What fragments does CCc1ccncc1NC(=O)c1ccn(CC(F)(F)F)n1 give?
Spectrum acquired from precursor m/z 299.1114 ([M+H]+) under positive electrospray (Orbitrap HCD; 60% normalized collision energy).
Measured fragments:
# Large
149.0710 [C8H9N2O+]
# Medium
134.0476 [C7H6N2O+] / 131.0416 [C5H5F2N2+] / 151.0478 [C5H6F3N2+] / 195.0378 / 81.0447 [C4H5N2+] / 121.0761 [C7H9N2+] / 104.0307
# Small
124.0757 / 109.0523 / 122.0839 [C7H10N2+] / 177.0274 [C6H4F3N2O+]
